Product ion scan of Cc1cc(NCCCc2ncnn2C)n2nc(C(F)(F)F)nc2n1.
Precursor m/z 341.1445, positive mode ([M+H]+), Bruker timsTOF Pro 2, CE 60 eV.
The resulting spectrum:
124.087 100
96.056 22
84.056 3
